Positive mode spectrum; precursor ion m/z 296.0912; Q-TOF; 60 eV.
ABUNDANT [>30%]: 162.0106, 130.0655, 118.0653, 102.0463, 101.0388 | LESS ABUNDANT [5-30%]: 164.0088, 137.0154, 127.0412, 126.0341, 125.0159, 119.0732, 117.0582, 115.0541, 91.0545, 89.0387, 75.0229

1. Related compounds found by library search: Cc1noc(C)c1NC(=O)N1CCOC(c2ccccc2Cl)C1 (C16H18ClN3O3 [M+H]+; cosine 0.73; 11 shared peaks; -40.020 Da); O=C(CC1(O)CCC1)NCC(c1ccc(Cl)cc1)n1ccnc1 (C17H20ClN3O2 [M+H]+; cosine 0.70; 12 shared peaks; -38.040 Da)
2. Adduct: [M+H]+
3. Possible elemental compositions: C12H14ClN5O2 (+1.1 ppm), C10H18FN3O2S2 (+5.0 ppm), C6H16ClF2N5O4 (-6.7 ppm), C11H15F2NO6 (-9.6 ppm); 41 CHNOPSFCl formulas within 10 ppm
4. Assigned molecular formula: C12H14ClN5O2
5. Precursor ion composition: C12H15ClN5O2+
6. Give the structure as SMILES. COC(CNC(=O)Cn1cnnn1)c1cccc(Cl)c1
